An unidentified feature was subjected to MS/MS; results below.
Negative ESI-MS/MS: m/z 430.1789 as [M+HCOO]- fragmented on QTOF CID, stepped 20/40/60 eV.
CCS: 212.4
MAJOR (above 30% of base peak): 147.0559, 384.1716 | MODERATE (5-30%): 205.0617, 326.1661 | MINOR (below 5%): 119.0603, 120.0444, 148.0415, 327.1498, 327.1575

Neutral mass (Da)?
385.1802
What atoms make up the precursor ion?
C22H25FN3O5-
Write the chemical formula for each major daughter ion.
384.1716 C21H23FN3O3-; 205.0617 C10H9N2O3-; 147.0559 C8H7N2O-
Which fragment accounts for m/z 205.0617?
C10H9N2O3-
What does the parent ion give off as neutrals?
CH2O2 (formic acid from the adduct) to 384.1716
Neutral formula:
C21H24FN3O3
Calculate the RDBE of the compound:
11
Can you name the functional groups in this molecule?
amide, urea, benzene ring, pyrrolidine, aryl fluoride
Please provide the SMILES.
NC(=O)COc1cccc(CNC(=O)N2CCC(Cc3ccc(F)cc3)C2)c1
